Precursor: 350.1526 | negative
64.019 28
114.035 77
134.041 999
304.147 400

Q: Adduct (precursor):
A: [M+HCOO]-
Q: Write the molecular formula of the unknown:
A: C16H20FN3O2
Q: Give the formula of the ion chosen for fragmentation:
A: C17H21FN3O4-
Q: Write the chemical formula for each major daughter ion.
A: 304.147 C16H19FN3O2-, 134.041 C8H5FN-, 114.035 C8H4N-
Q: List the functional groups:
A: amide, tertiary amine, benzene ring, indole, morpholine, aryl fluoride
Q: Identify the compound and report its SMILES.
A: O=C(NCCCN1CCOCC1)c1cc2cc(F)ccc2[nH]1
Q: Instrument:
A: Orbitrap ID-X, MSn scans merged into one pseudo-MS2
Q: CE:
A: merged NCE 15/20/40/60
